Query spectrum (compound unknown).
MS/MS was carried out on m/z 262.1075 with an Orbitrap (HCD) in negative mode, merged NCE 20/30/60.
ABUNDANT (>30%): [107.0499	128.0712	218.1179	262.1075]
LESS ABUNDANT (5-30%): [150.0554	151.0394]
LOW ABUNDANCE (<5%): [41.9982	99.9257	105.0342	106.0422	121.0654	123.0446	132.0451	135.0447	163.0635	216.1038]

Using [M-H]-, the arithmetic 262.1075 + 1.0073 gives 263.1148 Da for M.
Note: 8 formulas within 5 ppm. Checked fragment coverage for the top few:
C8H18N5O3P +0.2 ppm, 70%
C7H14FN7O3 +2.1 ppm, 71%
C14H17NO4 -3.7 ppm, 99%
Formula C14H17NO4 matches the most product ion signal (-3.7 ppm, 7 rings plus double bonds).
Product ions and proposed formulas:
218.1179 C13H16NO2-, loss of carbon dioxide (CO2)
150.0554 C8H8NO2-, loss of C6H8O2
128.0712 C6H10NO2-, loss of C8H6O2
107.0499 C7H7O-, loss of C7H9NO3
106.0422 C7H6O-, loss of C7H10NO3
For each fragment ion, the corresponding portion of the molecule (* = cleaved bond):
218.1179 *C1CCN(C(=O)c2cc(C)ccc2O)CC1
150.0554 *N(*)C(=O)c1cc(C)ccc1O
128.0712 *N1CCC(C(=O)O)CC1
107.0499 *c1cc(C)ccc1O
ID: Cc1ccc(O)c(C(=O)N2CCC(C(=O)O)CC2)c1  FORMULA: C14H17NO4
